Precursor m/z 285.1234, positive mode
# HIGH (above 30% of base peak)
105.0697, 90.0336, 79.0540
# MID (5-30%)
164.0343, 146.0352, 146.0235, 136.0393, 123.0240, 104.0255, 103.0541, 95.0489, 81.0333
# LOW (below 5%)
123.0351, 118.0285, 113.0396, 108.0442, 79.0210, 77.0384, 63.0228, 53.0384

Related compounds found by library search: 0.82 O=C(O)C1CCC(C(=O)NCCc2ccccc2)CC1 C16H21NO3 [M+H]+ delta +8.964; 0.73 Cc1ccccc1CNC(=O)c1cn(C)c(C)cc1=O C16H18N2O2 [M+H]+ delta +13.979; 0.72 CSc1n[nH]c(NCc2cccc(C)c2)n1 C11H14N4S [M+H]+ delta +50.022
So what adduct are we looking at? [M+H]+
What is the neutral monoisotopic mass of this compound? 284.1161
Identify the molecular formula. C16H16N2O3
Precursor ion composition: C16H17N2O3+
Characteristic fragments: 77.0384 = phenyl
What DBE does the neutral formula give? 10
Chemotaxonomic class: Benzene and substituted derivatives / Benzoic acids and derivatives
Can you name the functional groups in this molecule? amide, benzene ring
Best-matching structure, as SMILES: O=C(NO)c1cccc(C(=O)NCCc2ccccc2)c1
MS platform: Orbitrap ID-X
Collision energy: NCE 60
